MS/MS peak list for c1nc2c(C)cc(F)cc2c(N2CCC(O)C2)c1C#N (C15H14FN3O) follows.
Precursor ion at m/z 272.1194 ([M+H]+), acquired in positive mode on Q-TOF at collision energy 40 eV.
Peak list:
DOMINANT	214.078 [C12H9FN3+] 187.067 [C11H8FN2+]
INTERMEDIATE	272.121 [C15H15FN3O+] 244.089 [C13H11FN3O+] 216.093 [C12H11FN3+] 202.078 [C11H9FN3+] 199.055 189.083 [C11H10FN2+] 186.059 [C11H7FN2+] 161.064 [C10H8FN+]
MINOR	254.110 [C15H13FN3+] 227.098 [C14H12FN2+] 213.070 203.063 201.068 194.072 [C12H8N3+]
Collision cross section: 162.0
